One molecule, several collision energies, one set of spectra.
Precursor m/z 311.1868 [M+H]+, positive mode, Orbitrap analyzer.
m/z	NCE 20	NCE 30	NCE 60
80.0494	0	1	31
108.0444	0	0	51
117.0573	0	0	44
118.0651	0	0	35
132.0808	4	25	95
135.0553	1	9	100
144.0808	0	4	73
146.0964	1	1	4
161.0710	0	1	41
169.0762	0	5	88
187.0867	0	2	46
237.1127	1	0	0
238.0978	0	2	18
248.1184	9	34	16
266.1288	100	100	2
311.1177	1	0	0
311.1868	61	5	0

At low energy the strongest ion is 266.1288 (C16H16N3O+), but at high energy 135.0553 (C7H7N2O+) outgrows it.
- Neutral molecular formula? C18H22N4O
- SMILES: CN(C)C(=O)c1cccnc1N1CCC(c2ccccn2)CC1
